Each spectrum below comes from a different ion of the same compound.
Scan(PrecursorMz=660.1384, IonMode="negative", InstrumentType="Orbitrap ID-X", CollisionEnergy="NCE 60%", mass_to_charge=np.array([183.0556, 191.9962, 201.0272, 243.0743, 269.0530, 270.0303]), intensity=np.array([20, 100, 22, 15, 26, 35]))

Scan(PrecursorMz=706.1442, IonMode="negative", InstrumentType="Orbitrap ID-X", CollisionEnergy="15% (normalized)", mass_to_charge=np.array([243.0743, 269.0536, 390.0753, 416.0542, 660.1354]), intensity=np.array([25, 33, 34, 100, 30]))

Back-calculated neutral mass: 661.1457 from 660.1384 as [M-H]-, 661.1460 from 706.1442 as [M+HCOO]-.
1. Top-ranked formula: C32H23ClF3N7O4
2. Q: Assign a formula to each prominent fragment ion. from the [M-H]- precursor, 191.9962 C8H3ClN3O-; 183.0556 C11H7N2O-
3. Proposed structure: c1(-c2noc(-c3cccc(NC(=O)Nc4ccc(NC(=O)C5CC5)c(C(F)(F)F)c4)c3)n2)ccc(NC(=O)c2cccnc2)cc1Cl
4. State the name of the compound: EGFR-IN-8
